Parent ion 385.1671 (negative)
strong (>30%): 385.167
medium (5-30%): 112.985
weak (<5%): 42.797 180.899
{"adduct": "[M-H]-", "formula": "C23H22N4O2", "instrument": "Orbitrap ID-X", "collision_energy": "NCE 20"}
